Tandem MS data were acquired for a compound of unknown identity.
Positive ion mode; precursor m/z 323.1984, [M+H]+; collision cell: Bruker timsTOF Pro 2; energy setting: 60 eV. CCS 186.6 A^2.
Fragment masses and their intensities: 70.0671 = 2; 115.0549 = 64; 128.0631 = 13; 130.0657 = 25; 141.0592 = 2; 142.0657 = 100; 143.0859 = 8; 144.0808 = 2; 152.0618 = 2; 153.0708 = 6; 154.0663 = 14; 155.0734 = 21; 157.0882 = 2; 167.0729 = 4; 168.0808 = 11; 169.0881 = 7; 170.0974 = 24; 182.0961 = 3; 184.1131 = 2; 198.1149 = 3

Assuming [M+H]+, what neutral mass results? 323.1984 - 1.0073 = 322.1911 Da.
Within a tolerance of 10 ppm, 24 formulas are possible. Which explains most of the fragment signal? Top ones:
C18H22N6 +1.6 ppm, 99%
C15H23FN6O -1.9 ppm, 93%
C17H27ClN4 -4.0 ppm, 36%
C17H26N2O4 +5.8 ppm, 39%
C15H26N6S -8.8 ppm, 87%
The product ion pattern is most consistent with C18H22N6 (mass error +1.6 ppm, RDBE 11).
Diagnostic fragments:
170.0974 C12H12N+, loss of C6H11N5
168.0808 C12H10N+, loss of C6H13N5
155.0734 C11H9N+, loss of C7H14N5
154.0663 C11H8N+, loss of C7H15N5
143.0859 C11H11+, loss of C7H12N6
142.0657 C10H8N+, loss of C8H15N5
130.0657 C9H8N+, loss of C9H15N5; indolylmethyl (quinolinium)
128.0631 C10H8+, loss of C8H15N6
115.0549 C9H7+, loss of C9H16N6
Confirmed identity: 3-{1-[(1-cyclopropyl-1H-1,2,3,4-tetrazol-5-yl)methyl]piperidin-4-yl}-1H-indole, C18H22N6, c1ccc2c(C3CCN(Cc4nnnn4C4CC4)CC3)c[nH]c2c1
